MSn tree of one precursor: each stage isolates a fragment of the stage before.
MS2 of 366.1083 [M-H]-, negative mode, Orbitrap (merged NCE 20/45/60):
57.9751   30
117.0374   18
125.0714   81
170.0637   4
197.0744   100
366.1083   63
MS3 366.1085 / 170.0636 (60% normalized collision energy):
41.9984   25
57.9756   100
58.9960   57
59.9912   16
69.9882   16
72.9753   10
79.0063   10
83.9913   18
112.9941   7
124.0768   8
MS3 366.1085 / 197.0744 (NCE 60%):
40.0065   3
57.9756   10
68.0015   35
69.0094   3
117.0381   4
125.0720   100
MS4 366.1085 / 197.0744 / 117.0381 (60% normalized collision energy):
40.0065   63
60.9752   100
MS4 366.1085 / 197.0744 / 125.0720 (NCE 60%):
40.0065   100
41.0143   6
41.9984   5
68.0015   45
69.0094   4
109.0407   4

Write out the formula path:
C17H18F2N3O2S-, minus C8H5F2NO gives C9H13N2OS-
formula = C17H19F2N3O2S
smiles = CC(C)(C)C(=O)Nc1nc(CC(=O)NCc2c(F)cccc2F)cs1
